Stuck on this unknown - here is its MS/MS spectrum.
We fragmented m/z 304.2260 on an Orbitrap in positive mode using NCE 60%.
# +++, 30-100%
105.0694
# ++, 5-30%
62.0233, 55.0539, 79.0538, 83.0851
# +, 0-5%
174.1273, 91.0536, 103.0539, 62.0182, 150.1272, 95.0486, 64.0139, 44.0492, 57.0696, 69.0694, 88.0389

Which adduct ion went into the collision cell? [M+H]+
Which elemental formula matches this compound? C19H29NO2
Can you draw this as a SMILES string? O(C(=O)NC(C)c1ccccc1)C1CC(C)CCC1C(C)C
